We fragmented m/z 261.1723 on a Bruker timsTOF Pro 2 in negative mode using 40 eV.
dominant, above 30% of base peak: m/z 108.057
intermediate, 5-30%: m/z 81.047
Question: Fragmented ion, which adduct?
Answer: [M-H]-
Question: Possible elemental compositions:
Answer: C14H22N4O (+0.8 ppm), C13H26O5 (+5.9 ppm), C13H27ClN2O (-6.2 ppm); 7 CHNOPSFCl formulas within 10 ppm
Question: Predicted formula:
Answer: C14H22N4O
Question: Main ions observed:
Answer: 108.057 C5H6N3-; 81.047 C4H5N2-
Question: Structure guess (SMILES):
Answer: Cc1ncc(NC(=O)NCC2CCCCCC2)cn1
